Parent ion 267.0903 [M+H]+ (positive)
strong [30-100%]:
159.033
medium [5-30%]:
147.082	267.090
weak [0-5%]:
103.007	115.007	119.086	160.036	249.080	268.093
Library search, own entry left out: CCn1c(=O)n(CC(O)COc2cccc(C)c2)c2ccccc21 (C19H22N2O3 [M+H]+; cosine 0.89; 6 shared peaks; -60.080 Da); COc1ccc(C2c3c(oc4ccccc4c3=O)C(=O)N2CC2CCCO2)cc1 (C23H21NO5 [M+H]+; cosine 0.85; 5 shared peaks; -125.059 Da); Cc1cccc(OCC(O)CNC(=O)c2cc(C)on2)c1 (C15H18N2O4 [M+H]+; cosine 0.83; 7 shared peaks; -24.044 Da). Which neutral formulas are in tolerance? C13H15ClN2O2 (+3.1 ppm), C11H11F5N2 (-4.6 ppm), C11H19FO2S2 (+7.4 ppm), C7H15F4N2O2P (+8.6 ppm), C6H12ClFN8O (+8.9 ppm); 27 CHNOPSFCl formulas within 10 ppm. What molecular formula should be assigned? C13H15ClN2O2. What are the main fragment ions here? 159.033 C6H8ClN2O+, 147.082 C10H11O+, 103.007 C3H4ClN2+. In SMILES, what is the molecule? Cc1cccc(OCC(O)Cn2cc(Cl)cn2)c1. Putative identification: 1-(4-chloro-1H-pyrazol-1-yl)-3-(3-methylphenoxy)propan-2-ol. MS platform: Bruker timsTOF Pro 2. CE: 20 eV. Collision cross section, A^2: 161.7.
